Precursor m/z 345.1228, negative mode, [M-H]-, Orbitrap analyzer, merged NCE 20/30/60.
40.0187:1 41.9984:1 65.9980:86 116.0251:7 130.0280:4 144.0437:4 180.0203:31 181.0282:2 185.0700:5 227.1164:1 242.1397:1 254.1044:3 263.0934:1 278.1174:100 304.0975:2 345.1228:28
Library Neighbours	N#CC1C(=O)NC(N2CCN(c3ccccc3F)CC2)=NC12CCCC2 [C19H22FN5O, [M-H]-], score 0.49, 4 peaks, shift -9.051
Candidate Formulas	C16H19ClN6O (-2.3 ppm), C17H22N4S2 (+4.3 ppm), C13H27FO5S2 (+4.9 ppm); 42 CHNOPSFCl formulas within 5 ppm
Formula	C16H19ClN6O
Precursor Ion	C16H18ClN6O-
Smiles	CC1CCN(C(=O)CC#N)CC1N(C)c1nc(Cl)nc2[nH]ccc12
